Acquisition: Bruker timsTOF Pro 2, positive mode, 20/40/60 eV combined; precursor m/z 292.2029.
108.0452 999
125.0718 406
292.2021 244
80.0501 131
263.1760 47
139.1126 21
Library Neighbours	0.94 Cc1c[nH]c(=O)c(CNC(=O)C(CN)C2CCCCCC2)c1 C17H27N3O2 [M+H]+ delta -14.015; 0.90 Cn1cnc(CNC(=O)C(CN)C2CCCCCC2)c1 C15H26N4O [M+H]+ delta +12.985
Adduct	[M+H]+
Formula	C16H25N3O2
Fragments	263.1760 C15H23N2O2+; 125.0718 C6H9N2O+; 108.0452 C6H6NO+; 80.0501 C5H6N+
Name	3-amino-2-cycloheptyl-N-[(2-oxo-1,2-dihydropyridin-3-yl)methyl]propanamide
Smiles	NCC(C(=O)NCc1ccc[nH]c1=O)C1CCCCCC1
